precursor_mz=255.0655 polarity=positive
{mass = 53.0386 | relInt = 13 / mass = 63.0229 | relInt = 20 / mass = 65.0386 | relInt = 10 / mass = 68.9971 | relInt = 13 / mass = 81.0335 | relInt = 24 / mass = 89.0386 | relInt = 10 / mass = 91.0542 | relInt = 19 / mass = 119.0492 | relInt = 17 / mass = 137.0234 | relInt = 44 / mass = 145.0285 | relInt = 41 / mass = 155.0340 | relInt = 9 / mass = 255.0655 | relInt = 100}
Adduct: [M+H]+
Formula: C15H10O4
Precursor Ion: C15H11O4+
Groups: phenol, benzene ring
Name: 7,4'-Dihydroxyflavone
Smiles: O=c1cc(-c2ccc(O)cc2)oc2cc(O)ccc12
Main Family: Fabaceae
Instrument: Orbitrap ID-X, MSn scans merged into one pseudo-MS2
Collision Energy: merged NCE 20/40/60
